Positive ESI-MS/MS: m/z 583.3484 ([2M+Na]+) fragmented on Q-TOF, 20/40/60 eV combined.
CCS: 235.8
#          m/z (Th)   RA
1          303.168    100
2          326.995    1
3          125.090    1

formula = C15H24N2O3
precursor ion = C30H48N4NaO6+
fragments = 303.168 C15H24N2NaO3+
